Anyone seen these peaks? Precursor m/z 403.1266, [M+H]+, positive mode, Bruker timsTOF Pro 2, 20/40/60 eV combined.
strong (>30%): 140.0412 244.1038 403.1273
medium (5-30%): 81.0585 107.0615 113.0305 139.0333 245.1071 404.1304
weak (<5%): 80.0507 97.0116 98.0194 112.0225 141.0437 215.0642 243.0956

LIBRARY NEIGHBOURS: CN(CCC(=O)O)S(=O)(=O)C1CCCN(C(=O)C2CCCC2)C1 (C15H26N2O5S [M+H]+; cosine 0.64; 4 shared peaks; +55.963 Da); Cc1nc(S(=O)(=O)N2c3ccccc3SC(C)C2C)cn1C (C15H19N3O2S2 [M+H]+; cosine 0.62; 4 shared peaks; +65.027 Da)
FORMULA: C19H22N4O2S2
FRAGMENTS: 244.1038 C14H16N2S+, 140.0412 C6H8N2S+, 139.0333 C6H7N2S+, 113.0305 C5H7NS+, 80.0507 C5H6N+
GROUPS: sulfonamide, benzene ring, pyrazole, thiazole
SMILES: CCn1cc(S(=O)(=O)N(C)c2nc3c(s2)CC(c2ccccc2)CC3)cn1
NAME: 1-ethyl-N-methyl-N-(6-phenyl-4,5,6,7-tetrahydro-1,3-benzothiazol-2-yl)-1H-pyrazole-4-sulfonamide
